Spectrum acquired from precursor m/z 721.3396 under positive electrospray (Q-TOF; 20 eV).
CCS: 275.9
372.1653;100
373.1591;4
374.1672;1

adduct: [2M+Na]+
formula: C16H23N5O4
rdbe: 8
